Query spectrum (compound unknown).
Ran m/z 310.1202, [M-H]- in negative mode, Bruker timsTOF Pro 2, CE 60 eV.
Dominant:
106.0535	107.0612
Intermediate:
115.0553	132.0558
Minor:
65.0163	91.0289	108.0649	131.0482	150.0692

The [M-H]- assignment implies a neutral mass of 310.1202 + 1.0073 = 311.1275 Da.
Formula: C17H17N3O3, +1.6 ppm, RDBE 11 (one of 36 candidates at 10 ppm).
What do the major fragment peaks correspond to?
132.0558 C7H6N3-, loss of C10H10O3
115.0553 C9H7-, loss of C8H9N3O3
107.0612 C6H7N2-, loss of C11H9NO3
106.0535 C6H6N2-, loss of C11H10NO3
Product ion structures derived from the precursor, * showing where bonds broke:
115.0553 *C1CC(*)c2ccccc21
107.0612 *c1c[nH]c(C2CC2)n1
106.0535 *c1c[nH]c(C2CC2)n1
Assigned: 3-(2-cyclopropyl-1H-imidazole-4-amido)-2,3-dihydro-1H-indene-1-carboxylic acid / C17H17N3O3 / O=C(NC1CC(C(=O)O)c2ccccc21)c1c[nH]c(C2CC2)n1
